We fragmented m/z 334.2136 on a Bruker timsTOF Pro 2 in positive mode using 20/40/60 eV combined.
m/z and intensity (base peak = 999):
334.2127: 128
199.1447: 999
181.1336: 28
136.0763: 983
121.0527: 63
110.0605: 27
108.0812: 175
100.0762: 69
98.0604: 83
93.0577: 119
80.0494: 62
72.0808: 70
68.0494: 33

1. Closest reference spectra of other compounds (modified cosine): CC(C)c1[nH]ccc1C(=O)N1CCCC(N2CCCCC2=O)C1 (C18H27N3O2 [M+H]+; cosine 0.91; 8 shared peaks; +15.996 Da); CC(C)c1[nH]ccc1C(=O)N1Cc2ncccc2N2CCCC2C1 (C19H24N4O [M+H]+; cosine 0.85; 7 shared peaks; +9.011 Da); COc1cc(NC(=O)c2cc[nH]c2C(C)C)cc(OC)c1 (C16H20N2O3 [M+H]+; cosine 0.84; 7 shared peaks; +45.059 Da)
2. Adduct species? [M+H]+
3. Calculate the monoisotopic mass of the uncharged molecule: 333.2052
4. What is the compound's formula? C18H27N3O3
5. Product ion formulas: 199.1447 C10H19N2O2+, 136.0763 C8H10NO+, 121.0527 C7H7NO+, 108.0812 C7H10N+, 100.0762 C5H10NO+, 98.0604 C5H8NO+, 93.0577 C6H7N+, 72.0808 C4H10N+
6. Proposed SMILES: CC(C)c1[nH]ccc1C(=O)N1CCCC(O)(C(=O)N2CCCC2)C1
